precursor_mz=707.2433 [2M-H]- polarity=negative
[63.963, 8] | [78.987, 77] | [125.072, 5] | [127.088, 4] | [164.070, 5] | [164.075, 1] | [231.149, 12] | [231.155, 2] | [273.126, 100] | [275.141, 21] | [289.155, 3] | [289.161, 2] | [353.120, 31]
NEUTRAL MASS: 354.1249
FORMULA: C16H22N2O5S
SMILES: O=S(C)(=O)N1CCCCC1C(=O)NCCc1cccc(C(=O)O)c1
INSTRUMENT: Bruker timsTOF Pro 2
COLLISION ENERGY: 60 eV
CCS: 253.0
